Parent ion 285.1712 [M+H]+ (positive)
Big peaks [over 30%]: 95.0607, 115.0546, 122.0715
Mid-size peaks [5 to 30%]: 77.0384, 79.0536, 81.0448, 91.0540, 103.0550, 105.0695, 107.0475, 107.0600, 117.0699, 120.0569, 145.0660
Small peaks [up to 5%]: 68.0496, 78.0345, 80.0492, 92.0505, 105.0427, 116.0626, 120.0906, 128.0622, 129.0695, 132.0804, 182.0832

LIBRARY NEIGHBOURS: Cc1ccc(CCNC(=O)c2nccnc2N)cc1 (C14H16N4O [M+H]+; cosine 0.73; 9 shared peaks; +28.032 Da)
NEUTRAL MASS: 284.1637
CANDIDATE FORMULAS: C8H22ClFN8 (-0.3 ppm), C16H20N4O (+0.7 ppm), C16H28S2 (+2.4 ppm), C9H17FN10 (+6.2 ppm); 17 CHNOPSFCl formulas within 10 ppm
FORMULA: C16H20N4O
FRAGMENTS: 122.0715 C6H8N3+, 115.0546 C9H7+, 105.0695 C8H9+, 95.0607 C5H7N2+, 91.0540 C7H7+
DIAGNOSTIC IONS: 91.0540 = benzyl/tropylium; 77.0384 = phenyl
SMILES: NCc1cccc(CCC(=O)N2CCc3[nH]ncc3C2)c1
NAME: 3-[3-(aminomethyl)phenyl]-1-{1H,4H,5H,6H,7H-pyrazolo[4,3-c]pyridin-5-yl}propan-1-one
INSTRUMENT: Bruker timsTOF Pro 2
COLLISION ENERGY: 60 eV
CCS: 163.6
